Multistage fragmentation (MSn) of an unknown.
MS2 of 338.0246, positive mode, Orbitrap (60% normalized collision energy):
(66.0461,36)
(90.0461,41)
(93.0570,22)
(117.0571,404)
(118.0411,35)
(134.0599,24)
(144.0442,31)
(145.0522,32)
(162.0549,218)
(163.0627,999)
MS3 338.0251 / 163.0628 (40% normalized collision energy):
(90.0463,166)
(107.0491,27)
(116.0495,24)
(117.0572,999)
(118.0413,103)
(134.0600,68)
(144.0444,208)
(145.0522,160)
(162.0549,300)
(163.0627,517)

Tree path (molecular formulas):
C15H13ClNO4S+, minus C6H4ClO2S gives C9H9NO2+
Adduct	[M+H]+
Formula	C15H12ClNO4S
Smiles	O=C(O)c1cccc2c1N(S(=O)(=O)c1ccccc1Cl)CC2
